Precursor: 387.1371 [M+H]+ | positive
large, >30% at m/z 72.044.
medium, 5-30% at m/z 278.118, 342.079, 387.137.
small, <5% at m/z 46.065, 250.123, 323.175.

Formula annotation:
C20H22N2O4S
Peak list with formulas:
342.079 C18H16NO4S+; 278.118 C18H16NO2+; 72.044 C3H6NO+
Neutral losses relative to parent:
C2H7N (dimethylamine or ethylamine) to 342.079
What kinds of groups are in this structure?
amide, sulfone, benzene ring
Structure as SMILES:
CN(C)C(=O)C1c2ccccc2-c2ccccc2C(C(=O)N(C)C)S1(=O)=O
MS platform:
Orbitrap ID-X
Energy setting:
NCE 15
